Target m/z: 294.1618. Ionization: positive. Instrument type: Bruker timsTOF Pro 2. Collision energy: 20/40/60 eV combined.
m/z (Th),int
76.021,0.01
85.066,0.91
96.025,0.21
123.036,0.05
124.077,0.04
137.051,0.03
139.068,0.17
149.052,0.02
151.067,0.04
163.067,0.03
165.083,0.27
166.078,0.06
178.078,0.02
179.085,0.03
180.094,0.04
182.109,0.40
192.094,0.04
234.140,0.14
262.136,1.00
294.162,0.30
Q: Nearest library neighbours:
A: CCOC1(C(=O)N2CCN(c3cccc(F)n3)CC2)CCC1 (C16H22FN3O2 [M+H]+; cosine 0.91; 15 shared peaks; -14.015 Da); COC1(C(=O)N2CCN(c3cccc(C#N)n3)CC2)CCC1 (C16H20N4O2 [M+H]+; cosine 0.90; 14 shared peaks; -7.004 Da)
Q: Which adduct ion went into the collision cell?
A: [M+H]+
Q: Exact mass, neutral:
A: 293.1540
Q: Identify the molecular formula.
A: C15H20FN3O2
Q: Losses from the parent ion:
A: CH4O (methanol) to 262.136
Q: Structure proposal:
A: COC1(C(=O)N2CCN(c3cccc(F)n3)CC2)CCC1
